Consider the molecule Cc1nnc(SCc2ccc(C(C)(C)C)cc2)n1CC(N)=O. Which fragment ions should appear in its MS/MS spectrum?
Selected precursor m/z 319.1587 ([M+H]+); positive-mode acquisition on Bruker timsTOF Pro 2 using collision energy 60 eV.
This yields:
77.0390 25
91.0548 139
103.0549 23
104.0626 71
105.0700 120
107.0863 25
115.0546 100
117.0703 999
119.0860 181
131.0861 77
132.0936 528
147.1171 74
CCS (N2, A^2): 176.3
